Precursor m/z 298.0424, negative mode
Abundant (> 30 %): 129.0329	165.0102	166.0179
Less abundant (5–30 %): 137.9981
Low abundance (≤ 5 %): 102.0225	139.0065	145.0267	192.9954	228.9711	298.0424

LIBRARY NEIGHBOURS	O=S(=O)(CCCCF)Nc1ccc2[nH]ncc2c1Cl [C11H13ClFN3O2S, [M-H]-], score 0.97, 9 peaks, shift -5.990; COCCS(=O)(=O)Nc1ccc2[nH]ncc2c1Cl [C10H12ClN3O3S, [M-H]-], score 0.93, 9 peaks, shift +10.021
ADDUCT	[M-H]-
NEUTRAL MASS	299.0495
FORMULA	C12H14ClN3O2S
FRAGMENTS	166.0179 C7H5ClN3-
GROUPS	aniline nitrogen; sulfonamide; benzene ring; pyrazole; aryl chloride
SMILES	C=CCCCS(=O)(=O)Nc1ccc2[nH]ncc2c1Cl
NAME	N-(4-chloro-1H-indazol-5-yl)pent-4-ene-1-sulfonamide
INSTRUMENT	Bruker timsTOF Pro 2
COLLISION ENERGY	40 eV
CCS	165.8
